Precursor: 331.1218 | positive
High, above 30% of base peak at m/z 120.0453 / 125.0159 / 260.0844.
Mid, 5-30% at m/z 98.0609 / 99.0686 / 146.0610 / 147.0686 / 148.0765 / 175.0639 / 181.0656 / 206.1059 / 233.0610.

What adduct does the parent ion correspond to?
[M+H]+
Neutral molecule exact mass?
330.1135
MolecularFormula:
C18H19ClN2O2
Interpreted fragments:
260.0844 C15H15ClNO+; 233.0610 C16H9O2+; 206.1059 C11H14N2O2+; 181.0656 C13H9O+; 146.0610 C9H8NO+; 125.0159 C7H6Cl+; 120.0453 C7H6NO+; 98.0609 C5H8NO+
The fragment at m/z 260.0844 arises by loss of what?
C3H5NO
Which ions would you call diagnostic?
125.0159 = chlorobenzyl
rdbe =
10
Functional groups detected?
lactam, aniline nitrogen, benzene ring, aryl chloride
Candidate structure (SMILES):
CN1CCC(Nc2ccccc2OCc2cccc(Cl)c2)C1=O
Instrument:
Bruker timsTOF Pro 2
Which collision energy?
40 eV
CCS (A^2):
173.1
